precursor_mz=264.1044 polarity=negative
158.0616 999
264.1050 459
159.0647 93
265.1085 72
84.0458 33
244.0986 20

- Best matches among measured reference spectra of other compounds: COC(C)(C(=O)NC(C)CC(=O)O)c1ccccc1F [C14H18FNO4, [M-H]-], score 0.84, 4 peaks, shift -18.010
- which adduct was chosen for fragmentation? [M-H]-
- Monoisotopic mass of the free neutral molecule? 265.1114
- Formulas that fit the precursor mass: C14H16FNO3 (+1.0 ppm), C11H21Cl2N3 (+1.6 ppm), C10H15N7S (+2.7 ppm), C9H16F5NO2 (+5.9 ppm), C9H19N3O4S (+7.7 ppm); 16 CHNOPSFCl formulas within 10 ppm
- Suggest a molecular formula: C14H16FNO3
- Determine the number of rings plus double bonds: 7
- Report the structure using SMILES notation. O=C(O)CCCNC(=O)C1(c2ccccc2F)CC1
- Instrument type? Bruker timsTOF Pro 2
- Collision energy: 20 eV
- CCS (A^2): 162.3
